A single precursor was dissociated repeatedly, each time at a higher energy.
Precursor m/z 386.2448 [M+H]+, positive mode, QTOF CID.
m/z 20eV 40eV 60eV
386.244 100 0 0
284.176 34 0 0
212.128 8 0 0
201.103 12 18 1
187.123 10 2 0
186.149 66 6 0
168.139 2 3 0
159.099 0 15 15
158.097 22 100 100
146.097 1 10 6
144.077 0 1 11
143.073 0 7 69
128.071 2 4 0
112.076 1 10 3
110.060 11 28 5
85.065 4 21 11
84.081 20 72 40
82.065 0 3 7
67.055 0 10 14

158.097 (C11H12N+) becomes the base peak at high energy, while 386.244 (C22H32N3O3+) holds that role at low energy.
fragments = 284.176 C17H22N3O+, 201.103 C12H13N2O+, 186.149 C10H20NO2+, 158.097 C11H12N+, 143.073 C10H9N+, 110.060 C6H8NO+, 85.065 C5H9O+, 84.081 C5H10N+
formula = C22H31N3O3
smiles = Cc1cccc2[nH]cc(CCNC(=O)N3CCC(OCC4CCCO4)CC3)c12
